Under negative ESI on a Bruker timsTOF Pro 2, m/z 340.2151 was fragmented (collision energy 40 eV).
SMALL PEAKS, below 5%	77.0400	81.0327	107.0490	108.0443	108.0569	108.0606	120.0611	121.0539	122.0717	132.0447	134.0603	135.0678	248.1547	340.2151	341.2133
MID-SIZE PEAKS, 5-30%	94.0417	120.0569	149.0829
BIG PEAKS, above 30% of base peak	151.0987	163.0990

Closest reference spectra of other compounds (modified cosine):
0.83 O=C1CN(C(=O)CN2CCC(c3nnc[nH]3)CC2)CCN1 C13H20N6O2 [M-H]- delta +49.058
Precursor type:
[M-H]-
Formula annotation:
C19H27N5O
What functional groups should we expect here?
amide, tertiary amine, benzene ring, piperidine
Structure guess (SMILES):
CC(C)N(Cc1ccccc1)C(=O)CN1CCC(c2nnc[nH]2)CC1
